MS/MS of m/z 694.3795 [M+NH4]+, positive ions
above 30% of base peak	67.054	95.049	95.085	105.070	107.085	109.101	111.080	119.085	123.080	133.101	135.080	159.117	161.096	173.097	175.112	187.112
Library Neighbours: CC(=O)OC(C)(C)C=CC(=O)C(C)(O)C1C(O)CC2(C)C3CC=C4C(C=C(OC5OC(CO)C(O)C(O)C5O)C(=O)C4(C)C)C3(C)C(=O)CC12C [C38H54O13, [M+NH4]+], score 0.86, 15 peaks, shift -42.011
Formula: C36H52O12
Precursor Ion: C36H56NO12+
Instrument: Orbitrap ID-X
Collision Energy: 60% (normalized)
